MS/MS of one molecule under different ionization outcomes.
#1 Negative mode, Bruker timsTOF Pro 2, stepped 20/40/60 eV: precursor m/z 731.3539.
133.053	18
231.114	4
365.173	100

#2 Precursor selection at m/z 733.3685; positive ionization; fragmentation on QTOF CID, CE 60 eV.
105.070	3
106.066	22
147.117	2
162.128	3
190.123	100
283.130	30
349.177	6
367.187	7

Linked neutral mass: 366.1806 from 731.3539 as [2M-H]-; 366.1806 from 733.3685 as [2M+H]+
{"formula": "C19H22N6O2", "fragments": "from the [2M+H]+ precursor, 367.187 C19H23N6O2+; 349.177 C19H21N6O+; 283.130 C14H15N6O+; 190.123 C12H16NO+; 106.066 C7H8N+", "smiles": "CCC(C)C(=O)Nc1cccc(CNC(=O)c2nc3nccc(C)n3n2)c1"}
